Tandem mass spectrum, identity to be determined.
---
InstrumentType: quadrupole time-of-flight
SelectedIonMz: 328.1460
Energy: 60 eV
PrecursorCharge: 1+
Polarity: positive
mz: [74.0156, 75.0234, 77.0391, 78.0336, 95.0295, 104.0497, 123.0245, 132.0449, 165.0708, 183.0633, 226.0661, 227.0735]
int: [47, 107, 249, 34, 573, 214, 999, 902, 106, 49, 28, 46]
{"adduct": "[M+H]+", "neutral_mass": "327.1383", "fragments": "132.0449 C8H6NO+; 123.0245 C7H4FO+; 104.0497 C7H6N+; 95.0295 C6H4F+; 77.0391 C6H5+; 75.0234 C6H3+", "formula": "C18H18FN3O2", "rdbe": "11", "smiles": "c1(CNC(=O)NC2CC2)cccc(NC(=O)c2ccc(F)cc2)c1"}
